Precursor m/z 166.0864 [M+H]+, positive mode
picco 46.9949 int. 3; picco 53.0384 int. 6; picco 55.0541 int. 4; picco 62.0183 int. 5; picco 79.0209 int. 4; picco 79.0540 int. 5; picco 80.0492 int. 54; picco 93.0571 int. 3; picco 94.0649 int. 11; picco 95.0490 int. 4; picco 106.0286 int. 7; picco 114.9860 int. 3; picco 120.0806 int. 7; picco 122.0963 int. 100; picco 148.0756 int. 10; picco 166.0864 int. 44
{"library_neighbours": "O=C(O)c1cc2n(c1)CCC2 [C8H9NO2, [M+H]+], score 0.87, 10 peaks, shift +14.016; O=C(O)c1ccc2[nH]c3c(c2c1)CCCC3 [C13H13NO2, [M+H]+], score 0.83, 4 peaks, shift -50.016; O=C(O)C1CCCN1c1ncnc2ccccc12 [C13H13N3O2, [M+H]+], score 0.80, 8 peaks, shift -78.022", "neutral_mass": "165.0790", "formula": "C9H11NO2", "neutral_losses": "H2O (water) to 148.0756, CO2 (carbon dioxide) to 122.0963, CH2O2 (formic acid (or H2O + CO)) to 120.0806", "smiles": "C(=O)(O)c1cc2n(c1)CCCC2", "instrument": "Orbitrap ID-X", "collision_energy": "stepped or merged NCE 20/30/60"}
